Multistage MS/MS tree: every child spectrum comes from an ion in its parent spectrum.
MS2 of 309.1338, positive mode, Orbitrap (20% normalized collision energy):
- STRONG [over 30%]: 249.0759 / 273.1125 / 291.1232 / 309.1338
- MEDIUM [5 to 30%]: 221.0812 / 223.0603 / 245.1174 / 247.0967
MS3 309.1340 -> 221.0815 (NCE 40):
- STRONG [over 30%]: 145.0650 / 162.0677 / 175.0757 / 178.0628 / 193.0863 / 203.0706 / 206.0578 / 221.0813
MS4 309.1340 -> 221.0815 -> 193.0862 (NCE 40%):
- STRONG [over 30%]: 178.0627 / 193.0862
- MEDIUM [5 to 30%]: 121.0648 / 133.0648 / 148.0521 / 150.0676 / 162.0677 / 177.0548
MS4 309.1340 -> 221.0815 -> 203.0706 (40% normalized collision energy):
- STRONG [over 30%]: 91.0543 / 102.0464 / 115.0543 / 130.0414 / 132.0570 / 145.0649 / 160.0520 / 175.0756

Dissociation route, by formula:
C16H21O6+ -(C4H8O2)-> C12H13O4+ -(CO)-> C11H13O3+
C16H21O6+ -(C4H8O2)-> C12H13O4+ -(H2O)-> C12H11O3+
Question: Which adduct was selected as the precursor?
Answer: [M+H]+
Question: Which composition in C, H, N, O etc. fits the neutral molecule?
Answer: C16H20O6
Question: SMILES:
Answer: COc1cc(OC)c2c(=O)oc(CC(O)CC(C)O)cc2c1
